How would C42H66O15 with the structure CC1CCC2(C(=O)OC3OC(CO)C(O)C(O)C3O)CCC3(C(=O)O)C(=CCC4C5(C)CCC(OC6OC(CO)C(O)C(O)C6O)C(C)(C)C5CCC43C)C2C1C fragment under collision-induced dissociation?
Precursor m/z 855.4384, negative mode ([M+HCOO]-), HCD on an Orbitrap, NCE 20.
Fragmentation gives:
m/z	int
59.0133	26
71.0133	23
89.0239	52
101.0239	56
113.0239	34
119.0344	32
131.0344	6
143.0344	19
161.0449	36
179.0553	50
603.3887	100
645.3978	5
